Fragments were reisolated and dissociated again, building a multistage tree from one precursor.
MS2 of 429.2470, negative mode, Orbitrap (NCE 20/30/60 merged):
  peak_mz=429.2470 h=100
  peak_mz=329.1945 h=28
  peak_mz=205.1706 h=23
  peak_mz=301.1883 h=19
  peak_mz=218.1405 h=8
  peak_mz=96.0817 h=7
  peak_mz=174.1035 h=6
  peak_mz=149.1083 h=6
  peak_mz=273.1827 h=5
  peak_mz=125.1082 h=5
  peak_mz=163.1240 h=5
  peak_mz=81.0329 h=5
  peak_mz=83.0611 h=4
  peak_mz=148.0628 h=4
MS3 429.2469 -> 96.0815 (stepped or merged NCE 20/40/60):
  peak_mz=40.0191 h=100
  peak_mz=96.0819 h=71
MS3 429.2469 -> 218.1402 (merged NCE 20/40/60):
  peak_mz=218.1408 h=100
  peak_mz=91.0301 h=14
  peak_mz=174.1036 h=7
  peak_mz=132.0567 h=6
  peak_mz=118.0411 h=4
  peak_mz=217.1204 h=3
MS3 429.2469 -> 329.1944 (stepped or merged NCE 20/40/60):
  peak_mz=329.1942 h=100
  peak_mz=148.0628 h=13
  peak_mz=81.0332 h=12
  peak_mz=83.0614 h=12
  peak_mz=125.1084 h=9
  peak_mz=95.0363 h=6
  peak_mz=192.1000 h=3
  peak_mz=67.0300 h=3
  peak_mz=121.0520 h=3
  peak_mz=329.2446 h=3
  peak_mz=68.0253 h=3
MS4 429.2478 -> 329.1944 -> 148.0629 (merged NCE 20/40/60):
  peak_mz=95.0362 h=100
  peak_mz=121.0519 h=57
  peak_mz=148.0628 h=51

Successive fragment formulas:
C19H29N10O2- -(C5H8O2)-> C14H21N10-
{"adduct": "[M-H]-", "formula": "C19H30N10O2", "name": "BTTAA", "smiles": "CC(C)(C)n1cc(CN(Cc2cn(CC(=O)O)nn2)Cc2cn(C(C)(C)C)nn2)nn1"}
